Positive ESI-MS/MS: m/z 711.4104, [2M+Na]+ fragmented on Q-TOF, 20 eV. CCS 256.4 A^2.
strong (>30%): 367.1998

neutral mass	344.2100
formula	C20H28N2O3
